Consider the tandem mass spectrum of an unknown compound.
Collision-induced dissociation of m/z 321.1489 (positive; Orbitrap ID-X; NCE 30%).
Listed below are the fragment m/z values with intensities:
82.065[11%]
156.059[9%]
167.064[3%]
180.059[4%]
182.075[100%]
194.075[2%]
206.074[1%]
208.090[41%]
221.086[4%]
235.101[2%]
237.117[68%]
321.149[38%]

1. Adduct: [M+H]+
2. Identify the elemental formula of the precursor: C14H21N6OS+
3. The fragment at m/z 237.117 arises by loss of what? C3H4N2O
4. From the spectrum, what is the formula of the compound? C14H20N6OS
5. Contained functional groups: tertiary amine, aniline nitrogen, thioether, piperazine, pyrimidine
6. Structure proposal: CSc1ncc(C)c(N2CCN(Cc3noc(C)n3)CC2)n1
